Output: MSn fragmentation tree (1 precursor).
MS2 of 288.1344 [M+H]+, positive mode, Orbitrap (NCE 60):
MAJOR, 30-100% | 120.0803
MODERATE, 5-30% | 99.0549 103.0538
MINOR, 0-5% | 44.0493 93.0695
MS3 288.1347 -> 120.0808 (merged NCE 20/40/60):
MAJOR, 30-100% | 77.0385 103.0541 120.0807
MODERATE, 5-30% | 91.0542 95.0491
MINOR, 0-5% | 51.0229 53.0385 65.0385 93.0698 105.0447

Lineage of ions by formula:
C15H18N3O3+ -(C7H8N2O3)-> C8H10N+
{"formula": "C15H17N3O3", "smiles": "CC(=O)NC(Cc1ccccc1)C(=O)Nc1cc(C)on1"}
